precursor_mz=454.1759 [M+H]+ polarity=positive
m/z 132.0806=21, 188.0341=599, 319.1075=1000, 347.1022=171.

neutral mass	453.1689
formula	C27H23N3O4
precursor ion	C27H24N3O4+
fragments	347.1022 C20H15N2O4+, 319.1075 C19H15N2O3+, 188.0341 C10H6NO3+
smiles	Cc1ccccc1NC(=O)C1CCc2ccccc2N1C(=O)c1ccc2c(c1)C(=O)N(C)C2=O
instrument	Orbitrap ID-X
collision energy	NCE 20%
